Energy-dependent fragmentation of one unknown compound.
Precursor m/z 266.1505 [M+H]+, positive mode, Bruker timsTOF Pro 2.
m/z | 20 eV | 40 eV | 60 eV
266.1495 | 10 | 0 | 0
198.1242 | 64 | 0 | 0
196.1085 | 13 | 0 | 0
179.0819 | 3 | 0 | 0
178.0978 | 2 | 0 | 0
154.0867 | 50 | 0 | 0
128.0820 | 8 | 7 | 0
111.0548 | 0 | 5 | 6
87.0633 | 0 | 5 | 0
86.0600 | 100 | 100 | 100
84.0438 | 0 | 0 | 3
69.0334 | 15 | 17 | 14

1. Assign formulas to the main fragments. 198.1242 C9H16N3O2+, 196.1085 C9H14N3O2+, 154.0867 C8H12NO2+, 86.0600 C4H8NO+, 69.0334 C4H5O+
2. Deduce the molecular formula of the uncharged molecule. C13H19N3O3
3. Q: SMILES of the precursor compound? CC(C)c1nc(C2COCCN2C(=O)C2CC2)no1
4. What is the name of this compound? 4-cyclopropanecarbonyl-3-[5-(propan-2-yl)-1,2,4-oxadiazol-3-yl]morpholine
